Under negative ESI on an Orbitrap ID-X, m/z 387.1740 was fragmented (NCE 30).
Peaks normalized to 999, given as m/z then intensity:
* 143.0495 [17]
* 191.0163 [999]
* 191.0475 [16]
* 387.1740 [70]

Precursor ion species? [M-H]-
Determine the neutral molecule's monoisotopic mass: 388.1821
Proposed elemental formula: C21H28N2O3S
Annotated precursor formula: C21H27N2O3S-
In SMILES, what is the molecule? CCCCC1CCC(C(=O)NNS(=O)(=O)c2ccc3ccccc3c2)CC1
